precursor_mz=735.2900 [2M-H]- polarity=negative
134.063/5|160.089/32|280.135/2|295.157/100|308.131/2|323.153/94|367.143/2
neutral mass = 368.1485
formula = C19H20N4O4
groups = carboxylic acid, amide, methoxy, benzene ring, pyridine, pyrazole
smiles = COc1ccc(C(NC(=O)c2cc(C)nc3c2c(C)nn3C)C(=O)O)cc1
instrument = Bruker timsTOF Pro 2
collision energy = 40 eV
ccs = 265.5
